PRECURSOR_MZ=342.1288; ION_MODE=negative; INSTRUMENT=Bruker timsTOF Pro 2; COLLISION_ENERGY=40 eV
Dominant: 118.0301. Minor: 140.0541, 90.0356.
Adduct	[M-H]-
Candidate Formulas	C18H21N3O2S (+1.8 ppm), C11H18FN9OS (+6.3 ppm), C15H17N7O3 (-9.4 ppm); 59 CHNOPSFCl formulas within 10 ppm
Formula	C18H21N3O2S
Fragments	140.0541 C7H10NS-; 118.0301 C7H4NO-
Groups	amide; nitrile; benzene ring; thiazole
Smiles	CC(NC(=O)COc1ccc(C#N)cc1)c1nc(C(C)(C)C)cs1
